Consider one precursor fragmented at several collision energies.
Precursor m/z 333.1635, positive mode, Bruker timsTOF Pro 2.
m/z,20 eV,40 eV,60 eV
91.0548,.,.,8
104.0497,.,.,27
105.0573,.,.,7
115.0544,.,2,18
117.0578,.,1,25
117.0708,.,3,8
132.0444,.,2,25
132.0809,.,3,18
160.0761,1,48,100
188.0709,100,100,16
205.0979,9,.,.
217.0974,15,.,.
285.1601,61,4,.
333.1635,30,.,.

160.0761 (C10H10NO+) becomes the base peak at high energy, while 188.0709 (C11H10NO2+) holds that role at low energy.
Adduct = [M+H]+
Formula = C18H24N2O2S
Smiles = CSC1CCCCN(C(=O)c2cccc(N3CCCC3=O)c2)C1
